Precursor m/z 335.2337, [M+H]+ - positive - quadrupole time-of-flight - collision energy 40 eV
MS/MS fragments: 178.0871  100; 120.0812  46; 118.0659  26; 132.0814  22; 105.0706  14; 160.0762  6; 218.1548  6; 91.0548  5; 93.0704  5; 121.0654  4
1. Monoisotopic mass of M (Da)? 334.2256
2. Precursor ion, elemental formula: C19H31N2O3+
3. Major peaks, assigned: 218.1548 C14H20NO+, 178.0871 C10H12NO2+, 160.0762 C10H10NO+, 132.0814 C9H10N+, 120.0812 C8H10N+, 118.0659 C8H8N+, 105.0706 C8H9+, 91.0548 C7H7+
4. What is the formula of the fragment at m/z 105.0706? C8H9+
5. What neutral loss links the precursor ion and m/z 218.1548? C5H11NO2
6. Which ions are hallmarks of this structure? 91.0548 = benzyl/tropylium
7. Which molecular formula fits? C19H30N2O3
8. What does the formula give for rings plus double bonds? 6
9. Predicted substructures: amide; tertiary amine; benzene ring; morpholine
10. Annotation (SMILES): CC(C)OCC(=O)NCc1ccccc1CN1CC(C)OC(C)C1
11. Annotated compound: N-({2-[(2,6-dimethylmorpholin-4-yl)methyl]phenyl}methyl)-2-(propan-2-yloxy)acetamide
